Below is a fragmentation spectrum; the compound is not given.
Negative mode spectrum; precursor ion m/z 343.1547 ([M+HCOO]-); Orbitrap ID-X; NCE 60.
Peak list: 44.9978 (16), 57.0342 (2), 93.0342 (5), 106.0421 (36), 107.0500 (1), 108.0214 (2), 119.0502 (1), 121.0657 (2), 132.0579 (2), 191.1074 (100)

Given [M+HCOO]-, one obtains M = 343.1547 - 44.9982 = 298.1565 Da.
Formula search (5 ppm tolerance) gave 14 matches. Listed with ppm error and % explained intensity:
C17H24F2S -0.6 ppm, 100%
C19H22O3 -1.3 ppm, 100%
C14H23ClN4O +1.5 ppm, 100%
Fragment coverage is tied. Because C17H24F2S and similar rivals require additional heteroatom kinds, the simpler C19H22O3 is chosen (-1.3 ppm; RDBE 9).
Fragment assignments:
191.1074 C12H15O2-, loss of C8H8O3
106.0421 C7H6O-, loss of C13H17O4
93.0342 C6H5O-, loss of C14H18O4
Our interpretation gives Acerogenin G (C19H22O3): c1cc(O)ccc1CCCCC(=O)CCc1ccc(O)cc1
npclassifier: Shikimates and Phenylpropanoids; Diarylheptanoids; Linear diarylheptanoids
Taxonomic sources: Parthenocissus tricuspidata, Curcuma kwangsiensis, among others
